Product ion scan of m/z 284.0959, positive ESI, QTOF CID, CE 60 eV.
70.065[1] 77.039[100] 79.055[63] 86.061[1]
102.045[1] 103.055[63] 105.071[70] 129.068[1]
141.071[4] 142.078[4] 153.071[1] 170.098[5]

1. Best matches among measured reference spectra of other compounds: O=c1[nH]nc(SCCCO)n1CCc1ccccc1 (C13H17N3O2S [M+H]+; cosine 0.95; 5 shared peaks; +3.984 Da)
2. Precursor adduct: [M+H]+
3. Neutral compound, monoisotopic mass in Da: 283.0878
4. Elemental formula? C13H17NO4S
5. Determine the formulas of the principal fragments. 105.071 C8H9+, 103.055 C8H7+, 77.039 C6H5+
6. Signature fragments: 77.039 = phenyl
7. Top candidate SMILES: C1(C(=O)O)CCN(S(=O)(=O)c2ccc(C)c(C)c2)C1
8. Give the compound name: 1-(3,4-dimethylbenzenesulfonyl)pyrrolidine-3-carboxylic acid
